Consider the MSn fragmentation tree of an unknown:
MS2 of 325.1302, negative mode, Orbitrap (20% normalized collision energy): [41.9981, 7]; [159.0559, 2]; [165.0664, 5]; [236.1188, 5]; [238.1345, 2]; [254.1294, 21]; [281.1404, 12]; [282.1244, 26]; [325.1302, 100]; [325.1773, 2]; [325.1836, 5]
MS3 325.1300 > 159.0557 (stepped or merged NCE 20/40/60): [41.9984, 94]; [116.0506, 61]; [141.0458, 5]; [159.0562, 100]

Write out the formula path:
C17H17N4O3- -(C8H10N2O2)-> C9H7N2O-
- Fragmented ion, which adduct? [M-H]-
- Which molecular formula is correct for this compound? C17H18N4O3
- Structure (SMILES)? O=C1NC(=O)C2(CCCCC2NC(=O)c2cc3ccccc3[nH]2)N1
